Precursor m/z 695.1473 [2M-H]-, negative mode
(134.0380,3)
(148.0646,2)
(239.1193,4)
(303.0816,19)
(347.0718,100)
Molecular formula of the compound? C16H16N2O5S
Functional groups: carboxylic acid; amide; aniline nitrogen; sulfonamide; benzene ring
Name: 4-[(4-carbamoylphenyl)(methyl)sulfamoyl]-3-methylbenzoic acid
Elucidated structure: Cc1cc(C(=O)O)ccc1S(=O)(=O)N(C)c1ccc(C(N)=O)cc1
MS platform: Bruker timsTOF Pro 2
Energy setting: 20/40/60 eV combined
Collision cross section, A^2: 247.0
